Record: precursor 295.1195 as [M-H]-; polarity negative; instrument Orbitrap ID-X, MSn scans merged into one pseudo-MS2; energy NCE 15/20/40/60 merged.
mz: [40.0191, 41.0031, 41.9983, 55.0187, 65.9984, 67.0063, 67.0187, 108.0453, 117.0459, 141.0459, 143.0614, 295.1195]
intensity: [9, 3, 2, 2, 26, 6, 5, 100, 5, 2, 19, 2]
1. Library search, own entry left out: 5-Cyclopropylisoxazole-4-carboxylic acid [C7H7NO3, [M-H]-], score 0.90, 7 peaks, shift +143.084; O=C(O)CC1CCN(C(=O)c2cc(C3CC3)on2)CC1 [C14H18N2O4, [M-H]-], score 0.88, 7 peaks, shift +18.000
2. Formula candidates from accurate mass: C13H20ClF3N2 (+0.2 ppm), C16H16N4O2 (-1.9 ppm), C11H16F4N4O (+2.5 ppm); 16 CHNOPSFCl formulas within 5 ppm
3. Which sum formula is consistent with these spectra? C16H16N4O2
4. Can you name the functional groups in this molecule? amide, benzene ring, imidazole
5. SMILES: CC(NC(=O)c1cc(C2CC2)on1)c1nc2ccccc2[nH]1
